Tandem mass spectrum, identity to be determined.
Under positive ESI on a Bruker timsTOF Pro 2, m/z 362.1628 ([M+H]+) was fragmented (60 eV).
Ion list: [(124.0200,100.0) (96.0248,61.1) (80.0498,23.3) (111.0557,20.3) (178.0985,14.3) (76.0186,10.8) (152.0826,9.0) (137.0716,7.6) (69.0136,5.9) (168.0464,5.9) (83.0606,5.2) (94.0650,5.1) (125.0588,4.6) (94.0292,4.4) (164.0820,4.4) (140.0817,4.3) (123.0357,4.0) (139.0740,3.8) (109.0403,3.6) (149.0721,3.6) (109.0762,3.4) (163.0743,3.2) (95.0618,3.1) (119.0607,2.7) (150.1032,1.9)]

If [M+H]+ is correct, the neutral compound is 362.1628 - 1.0073 = 361.1555 Da.
66 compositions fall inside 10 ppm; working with C17H20FN5O3 (+1.4 ppm; RDBE 10).
Can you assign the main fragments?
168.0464 C8H7FNO2+, loss of C9H14N4O
124.0200 C6H3FNO+, loss of C11H18N4O2
111.0557 C5H7N2O+, loss of C12H14FN3O2
96.0248 C5H3FN+, loss of C12H18N4O3
94.0650 C6H8N+, loss of C11H13FN4O3
94.0292 C5H4NO+, loss of C12H17FN4O2
83.0606 C4H7N2+, loss of C13H14FN3O3
80.0498 C5H6N+, loss of C12H15FN4O3
76.0186 C5H2N+, loss of C12H19FN4O3
Explained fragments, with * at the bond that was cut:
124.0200 *C(=O)c1ccncc1F
111.0557 *c1nccn(C)c1=O
96.0248 *c1ccncc1F
80.0498 *c1ccncc1*
Confirmed: CN(CC1CN(C(=O)c2ccncc2F)CCO1)c1nccn(C)c1=O (C17H20FN5O3).
